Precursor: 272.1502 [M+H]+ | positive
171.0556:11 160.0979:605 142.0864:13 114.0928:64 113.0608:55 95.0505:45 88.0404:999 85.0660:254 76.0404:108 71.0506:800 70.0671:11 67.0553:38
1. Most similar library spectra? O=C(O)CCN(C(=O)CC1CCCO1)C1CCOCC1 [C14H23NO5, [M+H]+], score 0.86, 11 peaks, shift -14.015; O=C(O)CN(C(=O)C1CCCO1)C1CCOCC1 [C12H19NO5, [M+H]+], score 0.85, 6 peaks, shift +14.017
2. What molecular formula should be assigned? C13H21NO5
3. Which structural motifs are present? carboxylic acid; amide
4. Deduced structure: O=C(O)CN(C(=O)CC1CCCO1)C1CCOCC1
5. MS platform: Bruker timsTOF Pro 2
6. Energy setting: 40 eV
7. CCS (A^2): 161.6
